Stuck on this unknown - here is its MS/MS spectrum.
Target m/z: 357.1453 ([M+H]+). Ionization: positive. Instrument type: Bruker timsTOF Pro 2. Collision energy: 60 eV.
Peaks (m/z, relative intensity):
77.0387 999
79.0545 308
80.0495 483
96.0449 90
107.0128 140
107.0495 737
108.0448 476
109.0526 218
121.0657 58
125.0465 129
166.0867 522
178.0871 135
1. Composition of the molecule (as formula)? C19H20N2O5
2. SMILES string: O=C(COc1ccccc1)NCC(=O)Nc1ccc2c(c1)OCCCO2
